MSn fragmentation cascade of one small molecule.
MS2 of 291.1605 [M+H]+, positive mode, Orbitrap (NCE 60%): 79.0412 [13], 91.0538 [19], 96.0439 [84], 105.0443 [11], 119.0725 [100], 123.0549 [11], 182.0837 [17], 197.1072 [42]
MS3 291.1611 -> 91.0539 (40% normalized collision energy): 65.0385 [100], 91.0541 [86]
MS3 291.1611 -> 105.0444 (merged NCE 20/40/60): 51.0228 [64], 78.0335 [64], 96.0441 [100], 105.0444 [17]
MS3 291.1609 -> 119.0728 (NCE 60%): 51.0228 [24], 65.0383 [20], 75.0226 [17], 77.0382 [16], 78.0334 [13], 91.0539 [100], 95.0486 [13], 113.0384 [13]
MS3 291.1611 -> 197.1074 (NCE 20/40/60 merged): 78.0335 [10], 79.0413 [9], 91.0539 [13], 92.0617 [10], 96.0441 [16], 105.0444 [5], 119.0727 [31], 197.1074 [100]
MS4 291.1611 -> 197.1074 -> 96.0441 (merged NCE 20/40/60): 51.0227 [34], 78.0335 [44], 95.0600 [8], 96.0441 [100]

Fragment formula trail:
C18H19N4+ -(C11H12N4)-> C7H7+
C18H19N4+ -(C12H14N2)-> C6H5N2+
C18H19N4+ -(C10H10N3)-> C8H9N+
C18H19N4+ -(C5H6N2)-> C13H13N2+
Give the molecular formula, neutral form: C18H18N4. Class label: Benzylamines. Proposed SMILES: c1ccc(NCc2ccc(CNc3ccccn3)cc2)nc1.
